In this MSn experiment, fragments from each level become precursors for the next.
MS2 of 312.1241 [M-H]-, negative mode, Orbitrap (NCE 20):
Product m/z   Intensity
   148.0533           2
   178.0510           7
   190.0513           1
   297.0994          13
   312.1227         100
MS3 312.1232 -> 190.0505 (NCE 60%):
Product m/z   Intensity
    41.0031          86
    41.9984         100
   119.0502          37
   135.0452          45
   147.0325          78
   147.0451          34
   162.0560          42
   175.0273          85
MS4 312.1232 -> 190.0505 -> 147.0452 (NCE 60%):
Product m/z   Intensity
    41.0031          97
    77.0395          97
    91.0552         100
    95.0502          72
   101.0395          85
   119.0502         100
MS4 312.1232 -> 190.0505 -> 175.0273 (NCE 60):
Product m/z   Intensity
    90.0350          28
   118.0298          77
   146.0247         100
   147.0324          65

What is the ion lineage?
C18H18NO4- -(C8H10O)-> C10H8NO3- -(CHNO)-> C9H7O2-
C18H18NO4- -(C8H10O)-> C10H8NO3- -(CH3)-> C9H5NO3-
{"formula": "C18H19NO4", "smiles": "COc1cc(C=CC(=O)NCCc2ccc(O)cc2)ccc1O", "name": "N-trans-Feruloyltyramine", "reported_from": "Piper nigrum, Tinospora crispa, Capsicum annuum, Tribulus terrestris and 67 more"}
